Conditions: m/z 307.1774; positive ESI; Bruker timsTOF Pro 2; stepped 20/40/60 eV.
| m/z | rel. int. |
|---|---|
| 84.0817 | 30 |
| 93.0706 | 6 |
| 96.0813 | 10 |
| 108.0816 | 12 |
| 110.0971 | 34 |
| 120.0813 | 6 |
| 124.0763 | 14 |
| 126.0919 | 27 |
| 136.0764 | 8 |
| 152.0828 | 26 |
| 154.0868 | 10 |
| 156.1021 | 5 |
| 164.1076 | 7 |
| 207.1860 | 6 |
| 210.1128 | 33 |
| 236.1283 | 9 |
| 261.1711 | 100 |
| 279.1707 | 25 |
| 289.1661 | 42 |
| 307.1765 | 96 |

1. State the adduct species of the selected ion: [M+H]+
2. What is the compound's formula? C15H22N4O3
3. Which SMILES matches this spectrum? CCc1c(C(=O)N2CCC3(C(=O)O)CCCC23)nnn1CC
